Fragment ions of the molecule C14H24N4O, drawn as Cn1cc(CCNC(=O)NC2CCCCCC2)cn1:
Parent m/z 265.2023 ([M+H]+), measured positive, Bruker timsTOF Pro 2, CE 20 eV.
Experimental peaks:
m=97.102;h=2
m=109.077;h=100
m=114.128;h=6
m=126.103;h=35
m=152.083;h=7
m=169.109;h=6
m=265.203;h=7
